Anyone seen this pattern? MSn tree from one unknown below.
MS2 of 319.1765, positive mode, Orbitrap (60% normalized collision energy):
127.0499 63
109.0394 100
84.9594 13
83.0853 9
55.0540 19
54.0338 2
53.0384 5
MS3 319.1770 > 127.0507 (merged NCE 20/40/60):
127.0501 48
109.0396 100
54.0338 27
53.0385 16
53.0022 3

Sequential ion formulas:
C16H23N4O3+ -(C11H16N2O)-> C5H7N2O2+
Which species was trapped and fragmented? [M+H]+. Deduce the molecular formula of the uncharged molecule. C16H22N4O3. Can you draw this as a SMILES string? Cc1cc(C(=O)NC2CCC(=O)NC2=O)nn1C1CCCCC1.
